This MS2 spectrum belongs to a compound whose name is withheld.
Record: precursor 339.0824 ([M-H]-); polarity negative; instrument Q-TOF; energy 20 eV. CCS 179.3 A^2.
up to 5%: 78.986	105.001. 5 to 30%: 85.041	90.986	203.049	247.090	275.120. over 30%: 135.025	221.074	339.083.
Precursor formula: C15H16FN2O4S-
Neutral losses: O2S (sulfur dioxide) to 275.120
What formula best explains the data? C15H17FN2O4S
Structure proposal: O=C(NCCN1CCS(=O)(=O)CC1)c1cc2cc(F)ccc2o1
Known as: N-[2-(1,1-dioxo-1lambda6-thiomorpholin-4-yl)ethyl]-5-fluoro-1-benzofuran-2-carboxamide
